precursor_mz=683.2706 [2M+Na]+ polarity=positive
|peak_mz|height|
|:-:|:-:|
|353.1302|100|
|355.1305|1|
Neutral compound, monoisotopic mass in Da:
330.1402
Which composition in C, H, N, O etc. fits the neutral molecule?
C18H22N2O2S
MS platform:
Bruker timsTOF Pro 2
Which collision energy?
60 eV
Collision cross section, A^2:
253.7
